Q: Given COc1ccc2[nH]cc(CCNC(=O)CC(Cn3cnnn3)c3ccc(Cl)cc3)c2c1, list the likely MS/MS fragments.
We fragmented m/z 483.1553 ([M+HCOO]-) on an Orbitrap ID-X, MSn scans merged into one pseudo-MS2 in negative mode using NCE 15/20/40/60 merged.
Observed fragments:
(69.0200 1.00)
(367.1198 0.14)
(41.9982 0.07)
(144.0447 0.06)
(437.1477 0.05)
(409.1417 0.04)
(145.0525 0.02)
